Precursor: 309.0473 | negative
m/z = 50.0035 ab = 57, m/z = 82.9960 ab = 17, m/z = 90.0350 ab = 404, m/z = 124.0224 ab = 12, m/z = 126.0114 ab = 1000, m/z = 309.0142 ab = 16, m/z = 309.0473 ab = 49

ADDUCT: [M-H]-
NEUTRAL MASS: 310.0543
CANDIDATE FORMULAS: C12H9ClF2N6 (+0.2 ppm), C9H12F2N4O4S (-0.5 ppm), C14H15ClN2O2S (+1.0 ppm), C12H17ClFO4P (+2.8 ppm); 42 CHNOPSFCl formulas within 5 ppm
FORMULA: C14H15ClN2O2S
PRECURSOR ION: C14H14ClN2O2S-
RDBE: 8
SMILES: COC(CNC(=O)Nc1ccccc1Cl)c1ccsc1
INSTRUMENT: Orbitrap ID-X, MSn scans merged into one pseudo-MS2
COLLISION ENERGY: stepped or merged NCE 15/20/40/60
